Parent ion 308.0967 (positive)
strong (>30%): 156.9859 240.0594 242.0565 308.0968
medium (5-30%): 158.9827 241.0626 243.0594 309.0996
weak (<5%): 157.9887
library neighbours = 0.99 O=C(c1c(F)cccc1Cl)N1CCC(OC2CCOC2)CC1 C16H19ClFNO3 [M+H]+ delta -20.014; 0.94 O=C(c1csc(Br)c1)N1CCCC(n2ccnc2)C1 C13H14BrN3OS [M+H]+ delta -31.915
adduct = [M+H]+
candidate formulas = C16H13N5S (+0.8 ppm), C8H14F5N5S (+1.4 ppm), C15H15ClFN3O (+2.1 ppm), C11H17NO9 (-3.0 ppm), C13H19F2NOS2 (+5.9 ppm); 47 CHNOPSFCl formulas within 10 ppm
formula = C15H15ClFN3O
fragments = 240.0594 C12H12ClFNO+; 156.9859 C7H3ClFO+
smiles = c1cc(F)cc(Cl)c1C(=O)N1CCCC(n2ccnc2)C1
instrument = Bruker timsTOF Pro 2
collision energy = 20 eV
ccs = 164.7
